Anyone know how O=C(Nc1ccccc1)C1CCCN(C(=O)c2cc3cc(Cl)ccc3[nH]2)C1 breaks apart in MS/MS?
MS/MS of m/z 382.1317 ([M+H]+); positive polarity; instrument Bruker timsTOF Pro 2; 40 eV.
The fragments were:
Abundant (>30%): [178.006 [C9H5ClNO+]]
Less abundant (5-30%): [84.082 [C5H10N+], 112.077 [C6H10NO+], 150.011 [C8H5ClN+], 187.124 [C12H15N2+], 205.134 [C12H17N2O+]]
Low abundance (<5%): [123.000]
Ion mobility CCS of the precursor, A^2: 198.1
